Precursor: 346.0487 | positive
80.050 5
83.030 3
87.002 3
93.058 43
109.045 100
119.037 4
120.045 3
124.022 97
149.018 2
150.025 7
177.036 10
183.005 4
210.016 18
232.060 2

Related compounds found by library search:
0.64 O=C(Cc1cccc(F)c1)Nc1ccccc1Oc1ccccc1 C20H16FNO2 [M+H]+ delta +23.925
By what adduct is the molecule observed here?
[M+H]+
Which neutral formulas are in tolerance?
C8H14ClF2N7S2 (+1.6 ppm), C16H12FN3OS2 (+2.4 ppm), C9H17Cl2N5O3S (-4.3 ppm); 108 CHNOPSFCl formulas within 10 ppm
Which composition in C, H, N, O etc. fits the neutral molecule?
C16H12FN3OS2
Annotate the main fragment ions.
210.016 C8H8N3S2+, 124.022 C6H6NS+, 109.045 C7H6F+
What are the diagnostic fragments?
109.045 = fluorobenzyl
SMILES:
O=C(Cc1ccc(F)cc1)Nc1ccc(Sc2nncs2)cc1
MS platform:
Bruker timsTOF Pro 2
Collision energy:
40 eV
Collision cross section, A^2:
186.3
